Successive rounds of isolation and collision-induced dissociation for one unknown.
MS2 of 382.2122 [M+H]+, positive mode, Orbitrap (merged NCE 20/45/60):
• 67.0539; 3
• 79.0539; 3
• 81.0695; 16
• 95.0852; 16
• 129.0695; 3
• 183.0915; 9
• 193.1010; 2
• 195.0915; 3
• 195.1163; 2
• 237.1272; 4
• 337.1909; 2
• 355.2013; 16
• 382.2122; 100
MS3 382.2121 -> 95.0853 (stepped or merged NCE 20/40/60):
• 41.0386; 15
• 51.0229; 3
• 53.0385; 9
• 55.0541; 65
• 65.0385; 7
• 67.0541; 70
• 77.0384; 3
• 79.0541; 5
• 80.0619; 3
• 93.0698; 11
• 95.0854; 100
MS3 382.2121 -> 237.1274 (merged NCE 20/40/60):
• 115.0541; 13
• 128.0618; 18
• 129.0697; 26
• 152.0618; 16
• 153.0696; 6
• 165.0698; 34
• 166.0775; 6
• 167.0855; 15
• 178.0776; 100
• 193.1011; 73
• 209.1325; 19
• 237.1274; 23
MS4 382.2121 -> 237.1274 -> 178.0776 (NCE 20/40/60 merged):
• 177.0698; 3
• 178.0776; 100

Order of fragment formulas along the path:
C22H28N3O3+ -(C15H17N3O3)-> C7H11+
What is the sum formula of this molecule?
C22H27N3O3
Can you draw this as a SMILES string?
COC(=O)CC1CCC(c2ccc(-c3nc(C(N)=O)c(C)nc3C)cc2)CC1
